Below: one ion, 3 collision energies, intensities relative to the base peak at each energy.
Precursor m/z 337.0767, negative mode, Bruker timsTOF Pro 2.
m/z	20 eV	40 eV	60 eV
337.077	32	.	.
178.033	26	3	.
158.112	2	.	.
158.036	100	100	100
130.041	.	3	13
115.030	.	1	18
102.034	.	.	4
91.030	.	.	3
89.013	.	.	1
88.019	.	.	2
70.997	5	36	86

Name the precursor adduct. [M-H]-. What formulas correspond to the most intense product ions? 178.033 C9H8NOS-, 158.036 C8H4N3O-, 130.041 C7H4N3-, 115.030 C7H3N2-. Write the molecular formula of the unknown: C17H14N4O2S. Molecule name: N-(2H-indazol-6-yl)-4-methyl-2-(5-methylfuran-2-yl)-1,3-thiazole-5-carboxamide. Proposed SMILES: Cc1ccc(-c2nc(C)c(C(=O)Nc3ccc4c[nH]nc4c3)s2)o1.
